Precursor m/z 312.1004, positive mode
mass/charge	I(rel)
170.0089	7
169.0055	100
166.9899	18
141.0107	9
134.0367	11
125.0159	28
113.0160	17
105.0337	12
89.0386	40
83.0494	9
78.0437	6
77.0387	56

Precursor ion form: [M+H]+
Give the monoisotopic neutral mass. 311.0924
Predicted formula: C15H18ClNO4
Top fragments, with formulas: 169.0055 C8H6ClO2+; 166.9899 C8H4ClO2+; 125.0159 C7H6Cl+; 89.0386 C7H5+; 77.0387 C6H5+
Signature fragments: 125.0159 = chlorobenzyl, 105.0337 = benzoyl, 77.0387 = phenyl
Q: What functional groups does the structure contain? carboxylic acid; tertiary amine; benzene ring; morpholine; aryl chloride
Which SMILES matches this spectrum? c1(C(=O)O)cccc(Cl)c1CN1CCOCC12CCOC2
MS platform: Bruker timsTOF Pro 2
Collision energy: 60 eV
CCS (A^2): 163.2
